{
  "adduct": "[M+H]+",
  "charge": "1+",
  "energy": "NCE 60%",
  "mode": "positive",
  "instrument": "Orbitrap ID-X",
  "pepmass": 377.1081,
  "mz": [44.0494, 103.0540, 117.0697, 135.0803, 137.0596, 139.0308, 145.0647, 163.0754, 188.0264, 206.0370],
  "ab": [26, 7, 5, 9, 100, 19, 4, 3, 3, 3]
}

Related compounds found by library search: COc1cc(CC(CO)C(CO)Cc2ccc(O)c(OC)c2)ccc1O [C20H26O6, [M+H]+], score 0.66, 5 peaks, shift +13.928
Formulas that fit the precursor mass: C19H21ClN2O2S (-1.1 ppm), C21H22Cl2O2 (+3.0 ppm), C11H20Cl2F2N6O2 (+4.1 ppm), C13H25FO7S2 (-4.7 ppm); 70 CHNOPSFCl formulas within 5 ppm
Determine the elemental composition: C19H21ClN2O2S
For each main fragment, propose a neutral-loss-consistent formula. 139.0308 C8H8Cl+; 137.0596 C8H9O2+; 44.0494 C2H6N+
Predicted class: Organoheterocyclic compounds / Benzazepines
Give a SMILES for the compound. Oc1cc2c(cc1O)CN(C(=S)NCCc1ccc(Cl)cc1)CCC2
Putative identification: TO0A0464
